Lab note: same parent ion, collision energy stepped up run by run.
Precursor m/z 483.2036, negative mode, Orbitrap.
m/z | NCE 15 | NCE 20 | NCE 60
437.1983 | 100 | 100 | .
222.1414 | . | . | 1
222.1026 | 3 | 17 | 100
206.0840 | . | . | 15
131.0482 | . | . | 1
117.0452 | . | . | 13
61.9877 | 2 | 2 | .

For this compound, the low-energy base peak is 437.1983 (C27H25N4O2-) and the high-energy base peak is 222.1026 (C14H12N3-).
ADDUCT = [M+HCOO]-
FRAGMENTS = 437.1983 C27H25N4O2-; 222.1026 C14H12N3-; 117.0452 C7H5N2-
FORMULA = C27H26N4O2
NAME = N-[1H-benzimidazol-2-yl(phenyl)methyl]-2-[1-(2-methoxyethyl)-1H-indol-3-yl]acetamide
SMILES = COCCn1cc(CC(=O)NC(c2ccccc2)c2nc3ccccc3[nH]2)c2ccccc21
